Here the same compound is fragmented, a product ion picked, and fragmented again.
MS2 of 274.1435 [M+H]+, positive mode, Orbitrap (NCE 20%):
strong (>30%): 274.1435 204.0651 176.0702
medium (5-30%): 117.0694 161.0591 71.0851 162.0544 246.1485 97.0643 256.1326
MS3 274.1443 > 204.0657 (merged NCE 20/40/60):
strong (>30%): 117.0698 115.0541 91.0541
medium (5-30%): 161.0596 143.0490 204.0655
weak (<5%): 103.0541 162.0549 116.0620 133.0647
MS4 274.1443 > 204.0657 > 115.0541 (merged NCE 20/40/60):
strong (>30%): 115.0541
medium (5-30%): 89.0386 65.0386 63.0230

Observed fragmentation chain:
C16H20NO3+ -(C5H10)-> C11H10NO3+ -(C2H3NO3)-> C9H7+
formula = C16H19NO3
smiles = CCC1(C(=O)N2CCc3c(cccc3C(=O)O)C2)CC1
